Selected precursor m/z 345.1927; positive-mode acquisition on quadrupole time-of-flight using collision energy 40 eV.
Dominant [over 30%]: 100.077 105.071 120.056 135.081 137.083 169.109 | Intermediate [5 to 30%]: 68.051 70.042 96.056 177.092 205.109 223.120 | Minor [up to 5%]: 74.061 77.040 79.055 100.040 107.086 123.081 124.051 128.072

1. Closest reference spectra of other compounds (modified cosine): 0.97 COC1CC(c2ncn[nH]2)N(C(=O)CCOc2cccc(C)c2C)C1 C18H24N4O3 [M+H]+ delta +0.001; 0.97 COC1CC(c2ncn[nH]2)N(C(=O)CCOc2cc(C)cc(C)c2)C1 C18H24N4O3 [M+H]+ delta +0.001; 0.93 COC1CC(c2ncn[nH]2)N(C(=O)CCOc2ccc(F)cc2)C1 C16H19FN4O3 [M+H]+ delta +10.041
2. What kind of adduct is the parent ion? [M+H]+
3. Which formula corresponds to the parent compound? C18H24N4O3
4. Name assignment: 3-(2,4-dimethylphenoxy)-1-[(2S,4R)-4-methoxy-2-(1H-1,2,4-triazol-5-yl)pyrrolidin-1-yl]propan-1-one
5. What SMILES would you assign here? [nH]1ncnc1C1CC(OC)CN1C(=O)CCOc1ccc(C)cc1C
